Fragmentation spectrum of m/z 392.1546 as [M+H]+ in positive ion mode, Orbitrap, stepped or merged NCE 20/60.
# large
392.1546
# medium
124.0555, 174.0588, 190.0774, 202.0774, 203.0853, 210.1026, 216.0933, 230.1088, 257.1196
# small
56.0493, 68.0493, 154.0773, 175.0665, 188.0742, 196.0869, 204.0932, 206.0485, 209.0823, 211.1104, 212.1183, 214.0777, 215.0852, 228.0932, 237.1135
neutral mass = 391.1478
precursor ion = C18H23FN5O2S+
formula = C18H22FN5O2S
smiles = O=S(=O)(N1CCCC1)N1CCN(c2ncnc(-c3ccccc3)c2F)CC1
